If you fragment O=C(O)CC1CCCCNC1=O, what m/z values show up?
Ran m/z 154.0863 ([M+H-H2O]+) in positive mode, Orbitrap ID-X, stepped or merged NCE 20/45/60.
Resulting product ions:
strong (>30%): 55.0541 154.0861
medium (5-30%): 81.0698 98.0963 126.0912
weak (<5%): 41.0386 56.0494 70.0650 79.0542 82.0650 83.0853 84.0807
